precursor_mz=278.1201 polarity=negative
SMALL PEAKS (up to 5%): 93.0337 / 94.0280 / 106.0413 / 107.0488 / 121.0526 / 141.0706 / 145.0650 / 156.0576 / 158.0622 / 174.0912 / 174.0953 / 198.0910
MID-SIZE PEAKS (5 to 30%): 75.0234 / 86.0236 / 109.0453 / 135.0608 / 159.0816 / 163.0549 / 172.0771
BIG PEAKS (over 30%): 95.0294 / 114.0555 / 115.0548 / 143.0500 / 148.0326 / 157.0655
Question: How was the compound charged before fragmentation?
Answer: [M-H]-
Question: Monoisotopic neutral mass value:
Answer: 279.1271
Question: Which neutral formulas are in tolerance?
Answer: C15H18FNO3 (+1.1 ppm), C10H18F5NO2 (+5.8 ppm), C8H21N7S2 (-9.3 ppm); 18 CHNOPSFCl formulas within 10 ppm
Question: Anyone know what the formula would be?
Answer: C15H18FNO3
Question: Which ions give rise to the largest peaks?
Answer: 172.0771 C11H10NO-, 148.0326 C9H5FO-, 143.0500 C10H7O-, 135.0608 C9H8F-, 115.0548 C9H7-, 114.0555 C5H8NO2-, 109.0453 C7H6F-, 95.0294 C6H4F-
Question: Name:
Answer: 2-{N-cyclopropyl-2-[(2-fluorophenyl)methyl]propanamido}acetic acid
Question: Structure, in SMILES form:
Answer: CC(Cc1ccccc1F)C(=O)N(CC(=O)O)C1CC1
Question: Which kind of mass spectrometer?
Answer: Bruker timsTOF Pro 2
Question: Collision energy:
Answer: 40 eV
Question: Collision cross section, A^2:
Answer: 164.7
